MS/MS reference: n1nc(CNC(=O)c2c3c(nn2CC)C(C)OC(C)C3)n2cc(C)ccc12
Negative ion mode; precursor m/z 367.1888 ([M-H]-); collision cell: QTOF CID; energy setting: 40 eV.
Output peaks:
strong (>30%): 151.0879 132.0572
medium (5-30%): 187.0630 135.0929 107.0614
weak (<5%): 339.1555 179.1204
CCS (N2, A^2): 193.0
